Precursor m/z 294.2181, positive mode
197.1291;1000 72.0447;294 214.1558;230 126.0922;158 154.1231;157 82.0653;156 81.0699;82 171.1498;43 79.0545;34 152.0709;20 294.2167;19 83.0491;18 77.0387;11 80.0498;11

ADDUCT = [M+H]+
CANDIDATE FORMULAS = C16H27N3O2 (+1.7 ppm), C13H28FN3O3 (-2.2 ppm), C15H32ClNO2 (-4.5 ppm), C13H31N3O2S (-9.8 ppm); 8 CHNOPSFCl formulas within 10 ppm
FORMULA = C16H27N3O2
PRECURSOR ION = C16H28N3O2+
FRAGMENTS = 214.1558 C10H20N3O2+; 197.1291 C10H17N2O2+; 154.1231 C9H16NO+; 126.0922 C7H12NO+; 72.0447 C3H6NO+
SMILES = N(C)(C)C(=O)CC1CCN(C(=O)NC2C=CCCC2)CC1
INSTRUMENT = Bruker timsTOF Pro 2
COLLISION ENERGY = stepped 20/40/60 eV
CCS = 172.1
